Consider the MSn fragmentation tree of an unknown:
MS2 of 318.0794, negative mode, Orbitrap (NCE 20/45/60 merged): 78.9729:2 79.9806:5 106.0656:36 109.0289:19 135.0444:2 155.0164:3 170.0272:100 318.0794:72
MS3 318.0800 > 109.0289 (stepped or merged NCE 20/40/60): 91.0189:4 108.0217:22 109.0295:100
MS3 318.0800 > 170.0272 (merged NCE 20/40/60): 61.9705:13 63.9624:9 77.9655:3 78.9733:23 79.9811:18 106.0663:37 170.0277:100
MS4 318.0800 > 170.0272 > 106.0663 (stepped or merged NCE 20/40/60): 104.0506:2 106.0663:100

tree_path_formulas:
C16H16NO4S- -(C10H11NO2S)-> C6H5O2-
C16H16NO4S- -(C9H8O2)-> C7H8NO2S- -(O2S)-> C7H8N-
{"adduct": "[M-H]-", "formula": "C16H17NO4S", "smiles": "Cc1ccc(S(=O)(=O)NCC2COc3ccccc3O2)cc1"}
